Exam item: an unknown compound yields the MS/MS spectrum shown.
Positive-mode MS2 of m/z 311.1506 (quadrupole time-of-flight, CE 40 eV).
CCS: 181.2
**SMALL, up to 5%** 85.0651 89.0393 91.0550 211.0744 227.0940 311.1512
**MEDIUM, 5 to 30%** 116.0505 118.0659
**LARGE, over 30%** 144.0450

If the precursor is [M+H]+, then M = 311.1506 - 1.0073 = 310.1433 Da.
Mass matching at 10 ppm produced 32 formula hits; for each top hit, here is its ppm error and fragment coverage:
C10H18N10S -1.1 ppm, 100%
C17H18N4O2 +1.1 ppm, 100%
C13H14N10 +9.8 ppm, 100%
Both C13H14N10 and C17H18N4O2 rationalize the MS/MS pattern to the same extent, and the correct formula is C17H18N4O2 (+1.1 ppm, RDBE 11).
Here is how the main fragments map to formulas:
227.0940 C12H11N4O+, loss of C5H8O
144.0450 C9H6NO+, loss of C8H13N3O
118.0659 C8H8N+, loss of C9H11N3O2
116.0505 C8H6N+, loss of C9H13N3O2
Match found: C17H18N4O2 / O=C(Nc1cnn(CC2CCCO2)c1)c1ccc2[nH]ccc2c1
